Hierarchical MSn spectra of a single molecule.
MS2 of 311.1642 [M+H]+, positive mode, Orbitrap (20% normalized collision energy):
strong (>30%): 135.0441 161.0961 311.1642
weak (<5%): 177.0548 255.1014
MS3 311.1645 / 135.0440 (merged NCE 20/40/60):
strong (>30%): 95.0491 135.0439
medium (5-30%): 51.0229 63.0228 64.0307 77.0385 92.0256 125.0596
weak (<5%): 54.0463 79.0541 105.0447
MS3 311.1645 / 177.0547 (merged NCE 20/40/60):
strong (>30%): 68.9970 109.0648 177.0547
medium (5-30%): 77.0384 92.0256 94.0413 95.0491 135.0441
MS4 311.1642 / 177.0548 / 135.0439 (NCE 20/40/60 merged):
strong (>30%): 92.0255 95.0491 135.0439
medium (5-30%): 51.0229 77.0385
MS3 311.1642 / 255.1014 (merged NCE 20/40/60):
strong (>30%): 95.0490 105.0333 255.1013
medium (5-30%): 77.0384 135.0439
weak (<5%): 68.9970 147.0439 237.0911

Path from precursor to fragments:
C20H23O3+, minus C12H16O gives C8H7O2+
C20H23O3+, minus C10H14 gives C10H9O3+, minus C2H2O gives C8H7O2+
C20H23O3+, minus C4H8 gives C16H15O3+
FORMULA	C20H22O3
CLASS	Chalcones and dihydrochalcones
SMILES	COc1ccc(C(=O)CC(=O)c2ccc(C(C)(C)C)cc2)cc1
NAME	Avobenzone
